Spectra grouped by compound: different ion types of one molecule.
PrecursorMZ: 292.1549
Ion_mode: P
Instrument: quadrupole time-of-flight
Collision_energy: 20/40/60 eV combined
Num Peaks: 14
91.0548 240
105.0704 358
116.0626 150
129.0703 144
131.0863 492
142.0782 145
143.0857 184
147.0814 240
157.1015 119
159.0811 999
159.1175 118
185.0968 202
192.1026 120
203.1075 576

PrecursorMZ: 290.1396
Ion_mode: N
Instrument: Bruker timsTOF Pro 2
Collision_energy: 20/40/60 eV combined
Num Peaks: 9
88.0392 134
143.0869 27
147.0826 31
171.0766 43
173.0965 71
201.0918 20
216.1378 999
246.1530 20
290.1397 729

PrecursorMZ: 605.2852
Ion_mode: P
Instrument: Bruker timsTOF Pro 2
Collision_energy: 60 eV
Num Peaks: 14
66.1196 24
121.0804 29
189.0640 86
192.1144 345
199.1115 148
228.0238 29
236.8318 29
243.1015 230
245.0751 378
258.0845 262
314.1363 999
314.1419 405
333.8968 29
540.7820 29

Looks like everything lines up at 291.1476 from 292.1549 as [M+H]+; 291.1469 from 290.1396 as [M-H]-; 291.1480 from 605.2852 as [2M+Na]+ neutral.
Provide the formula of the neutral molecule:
C16H21NO4
Note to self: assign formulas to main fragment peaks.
from the [M-H]- precursor, 216.1378 C14H18NO-, 173.0965 C12H13O-, 147.0826 C10H11O-, 88.0392 C3H6NO2-
Resolved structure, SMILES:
Cc1ccc(C2OCCCC2C(=O)N(C)CC(=O)O)cc1
